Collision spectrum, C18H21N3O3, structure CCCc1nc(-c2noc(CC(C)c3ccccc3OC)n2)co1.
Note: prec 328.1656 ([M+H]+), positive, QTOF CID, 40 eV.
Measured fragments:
77.0388 3
79.0544 5
103.0546 5
105.0703 30
120.0576 4
135.0809 100
CCS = 175.7
